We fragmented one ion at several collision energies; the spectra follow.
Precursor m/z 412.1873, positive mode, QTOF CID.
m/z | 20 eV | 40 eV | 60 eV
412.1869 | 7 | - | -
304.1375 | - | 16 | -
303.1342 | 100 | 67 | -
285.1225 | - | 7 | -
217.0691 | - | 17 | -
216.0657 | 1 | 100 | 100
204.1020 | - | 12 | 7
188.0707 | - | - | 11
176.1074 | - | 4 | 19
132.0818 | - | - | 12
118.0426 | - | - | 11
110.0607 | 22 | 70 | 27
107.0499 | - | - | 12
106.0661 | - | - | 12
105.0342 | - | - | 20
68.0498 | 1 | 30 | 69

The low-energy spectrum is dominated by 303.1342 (C16H19N2O4+), the high-energy spectrum by 216.0657 (C12H10NO3+).
{"adduct": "[M+H]+", "fragments": "303.1342 C16H19N2O4+; 216.0657 C12H10NO3+; 204.1020 C12H14NO2+; 188.0707 C11H10NO2+; 176.1074 C11H14NO+; 132.0818 C9H10N+; 110.0607 C6H8NO+; 107.0499 C7H7O+", "formula": "C22H25N3O5", "smiles": "c1(C)noc(C)c1COC1CCN(C(=O)c2ccc(CN3C(=O)CCC3=O)cc2)C1"}
